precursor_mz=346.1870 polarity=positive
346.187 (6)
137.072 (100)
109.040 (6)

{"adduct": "[M+H]+", "formula": "C17H23N5O3", "smiles": "CCn1ncc(C(=O)N2CCC3CCC32c2nnc(COC)o2)c1C", "instrument": "Bruker timsTOF Pro 2", "collision_energy": "20 eV", "ccs": "244.8"}
